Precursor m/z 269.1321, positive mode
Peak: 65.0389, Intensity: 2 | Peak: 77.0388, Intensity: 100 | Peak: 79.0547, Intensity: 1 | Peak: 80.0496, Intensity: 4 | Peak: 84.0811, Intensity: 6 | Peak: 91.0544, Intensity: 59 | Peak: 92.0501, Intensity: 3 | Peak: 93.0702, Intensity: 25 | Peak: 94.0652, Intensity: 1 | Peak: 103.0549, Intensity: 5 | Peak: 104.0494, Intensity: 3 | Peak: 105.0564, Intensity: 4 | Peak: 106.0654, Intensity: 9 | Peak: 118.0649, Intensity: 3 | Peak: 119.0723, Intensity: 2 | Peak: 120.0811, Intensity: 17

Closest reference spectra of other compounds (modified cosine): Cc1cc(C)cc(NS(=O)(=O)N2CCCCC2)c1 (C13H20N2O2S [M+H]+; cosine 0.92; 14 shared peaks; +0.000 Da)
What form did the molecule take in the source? [M+H]+
Formulas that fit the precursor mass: C13H20N2O2S (+1.0 ppm), C21H16 (-1.4 ppm), C8H21ClN6S (+4.2 ppm), C10H19ClF2N4 (-6.7 ppm), C15H18F2O2 (-9.9 ppm); 20 CHNOPSFCl formulas within 10 ppm
What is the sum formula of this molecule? C13H20N2O2S
Write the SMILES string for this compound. Cc1ccc(NS(=O)(=O)N2CCCCC2)cc1C
MS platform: Bruker timsTOF Pro 2
Energy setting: 60 eV
CCS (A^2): 159.3
